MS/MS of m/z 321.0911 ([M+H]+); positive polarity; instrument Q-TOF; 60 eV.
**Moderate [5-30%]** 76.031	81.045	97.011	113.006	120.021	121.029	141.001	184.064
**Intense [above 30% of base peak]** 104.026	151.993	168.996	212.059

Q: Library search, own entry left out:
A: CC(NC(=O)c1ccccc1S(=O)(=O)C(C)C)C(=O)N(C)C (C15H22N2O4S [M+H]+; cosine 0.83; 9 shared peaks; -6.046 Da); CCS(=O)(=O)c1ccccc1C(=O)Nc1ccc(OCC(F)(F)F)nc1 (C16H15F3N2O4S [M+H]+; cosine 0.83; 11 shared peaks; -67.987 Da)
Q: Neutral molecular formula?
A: C15H16N2O4S
Q: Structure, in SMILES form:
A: COc1ncccc1NC(=O)c1ccccc1S(=O)(=O)CC
